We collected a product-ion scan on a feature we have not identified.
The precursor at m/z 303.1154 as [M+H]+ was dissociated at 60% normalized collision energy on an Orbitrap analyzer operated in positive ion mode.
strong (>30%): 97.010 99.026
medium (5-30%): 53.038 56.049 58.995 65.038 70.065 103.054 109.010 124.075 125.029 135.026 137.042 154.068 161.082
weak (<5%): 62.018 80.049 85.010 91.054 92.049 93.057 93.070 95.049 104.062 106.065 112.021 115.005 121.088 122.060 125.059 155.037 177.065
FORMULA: C16H18N2O2S
SMILES: COc1cccc(NC(=O)NCC2(c3cccs3)CC2)c1
